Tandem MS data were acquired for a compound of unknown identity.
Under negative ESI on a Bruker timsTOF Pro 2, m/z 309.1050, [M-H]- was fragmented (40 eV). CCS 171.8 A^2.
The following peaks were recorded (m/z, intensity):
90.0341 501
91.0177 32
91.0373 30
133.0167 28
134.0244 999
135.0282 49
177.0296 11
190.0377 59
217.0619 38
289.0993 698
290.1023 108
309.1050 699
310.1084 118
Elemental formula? C15H16F2N2O3. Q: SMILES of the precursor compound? c1ccc(C(=O)NCC2CCC(F)(F)CC2)c2[nH]c(=O)oc12.
